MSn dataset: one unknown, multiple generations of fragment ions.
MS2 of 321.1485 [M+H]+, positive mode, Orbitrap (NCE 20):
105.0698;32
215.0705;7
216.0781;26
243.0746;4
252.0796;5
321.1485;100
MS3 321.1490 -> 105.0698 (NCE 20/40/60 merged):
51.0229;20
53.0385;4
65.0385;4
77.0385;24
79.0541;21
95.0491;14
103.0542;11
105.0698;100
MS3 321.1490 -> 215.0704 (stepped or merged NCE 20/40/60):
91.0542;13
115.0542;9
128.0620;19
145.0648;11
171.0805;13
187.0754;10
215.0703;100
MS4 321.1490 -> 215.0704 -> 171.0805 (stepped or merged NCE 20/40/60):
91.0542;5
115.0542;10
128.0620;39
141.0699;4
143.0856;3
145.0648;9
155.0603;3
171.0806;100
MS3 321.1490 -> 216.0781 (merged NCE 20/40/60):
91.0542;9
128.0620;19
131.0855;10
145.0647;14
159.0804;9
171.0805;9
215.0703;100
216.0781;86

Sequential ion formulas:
C21H21O3+ -(C13H12O3)-> C8H9+
C21H21O3+ -(C8H10)-> C13H11O3+ -(CO2)-> C12H11O+
C21H21O3+ -(C8H9)-> C13H12O3+
Q: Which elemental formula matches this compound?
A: C21H20O3
Q: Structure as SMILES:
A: Cc1cccc(COc2cc(C)cc3oc(=O)c4c(c23)CCC4)c1
